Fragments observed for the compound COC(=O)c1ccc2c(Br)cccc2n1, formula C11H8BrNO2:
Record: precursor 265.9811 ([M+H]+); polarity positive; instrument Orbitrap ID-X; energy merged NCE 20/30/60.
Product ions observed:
{223.9706 100 (C9H7BrNO+) / 205.9601 51 (C9H5BrN+) / 265.9811 38 (C11H9BrNO2+) / 251.9653 36 (C10H7BrNO2+) / 127.0416 29 (C9H5N+) / 139.0553 12}
